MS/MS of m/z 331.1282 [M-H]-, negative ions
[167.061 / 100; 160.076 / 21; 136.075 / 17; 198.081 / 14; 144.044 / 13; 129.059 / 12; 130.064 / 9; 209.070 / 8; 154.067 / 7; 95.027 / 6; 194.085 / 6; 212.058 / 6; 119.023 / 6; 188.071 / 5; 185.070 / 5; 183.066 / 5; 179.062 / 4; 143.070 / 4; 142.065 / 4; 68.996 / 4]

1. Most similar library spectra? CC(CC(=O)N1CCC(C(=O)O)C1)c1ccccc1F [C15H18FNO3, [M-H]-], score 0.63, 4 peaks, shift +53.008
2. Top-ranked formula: C15H19F3N2O3
3. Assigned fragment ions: 212.058 C10H7F3N2-; 160.076 C10H10NO-; 144.044 C9H6NO-; 136.075 C8H10NO-; 129.059 C9H7N-
4. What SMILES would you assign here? COCc1cccc(NC(=O)C2COCCN2CC(F)(F)F)c1
5. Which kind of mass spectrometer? Bruker timsTOF Pro 2
6. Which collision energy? 60 eV
7. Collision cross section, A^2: 176.7
